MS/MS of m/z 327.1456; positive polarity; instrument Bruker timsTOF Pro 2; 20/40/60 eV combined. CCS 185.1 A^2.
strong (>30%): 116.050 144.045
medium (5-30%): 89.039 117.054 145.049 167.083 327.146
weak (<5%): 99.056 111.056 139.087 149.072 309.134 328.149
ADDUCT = [M+H]+
NEUTRAL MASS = 326.1379
FORMULA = C17H18N4O3
RDBE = 11
GROUPS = amide; nitrile; benzene ring; pyrazole
SMILES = Cc1cc(C#N)ccc1C(=O)NC1COCC1Oc1cnn(C)c1
